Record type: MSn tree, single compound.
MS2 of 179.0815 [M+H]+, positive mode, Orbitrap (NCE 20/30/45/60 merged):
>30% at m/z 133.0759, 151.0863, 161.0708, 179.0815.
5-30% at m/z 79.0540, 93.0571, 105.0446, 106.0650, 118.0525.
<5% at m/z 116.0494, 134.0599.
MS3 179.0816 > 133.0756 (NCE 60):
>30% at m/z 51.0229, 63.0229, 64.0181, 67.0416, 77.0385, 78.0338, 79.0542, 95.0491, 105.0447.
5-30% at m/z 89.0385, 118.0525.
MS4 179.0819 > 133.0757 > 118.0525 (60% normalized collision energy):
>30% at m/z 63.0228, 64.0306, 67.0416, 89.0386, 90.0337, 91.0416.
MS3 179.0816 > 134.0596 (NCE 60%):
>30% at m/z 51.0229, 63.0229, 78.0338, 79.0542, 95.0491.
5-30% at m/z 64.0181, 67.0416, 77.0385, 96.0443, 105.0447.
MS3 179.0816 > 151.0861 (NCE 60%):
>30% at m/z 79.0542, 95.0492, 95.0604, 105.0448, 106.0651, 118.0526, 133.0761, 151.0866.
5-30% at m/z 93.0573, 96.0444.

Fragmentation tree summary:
C9H11N2O2+ -(CH2O2)-> C8H9N2+ -(CH3)-> C7H6N2+
C9H11N2O2+ -(CH3NO)-> C8H8NO+
C9H11N2O2+ -(CO)-> C8H11N2O+
formula	C9H10N2O2
smiles	C1CNc2ccc(C(=O)O)nc2C1
